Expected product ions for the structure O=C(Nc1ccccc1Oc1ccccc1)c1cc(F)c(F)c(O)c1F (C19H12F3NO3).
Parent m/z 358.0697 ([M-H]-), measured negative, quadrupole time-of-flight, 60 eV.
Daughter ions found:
78.998 31 | 97.997 3 (C5F2-) | 99.005 34 (C5HF2-) | 106.993 18 | 118.004 2 (C5HF3-) | 125.993 2 | 127.001 100 (C6HF2O-) | 145.998 8 (C6HF3O-) | 147.006 71 (C6H2F3O-) | 172.002 3 (C7HF3NO-)
Ion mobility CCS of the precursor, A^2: 179.3
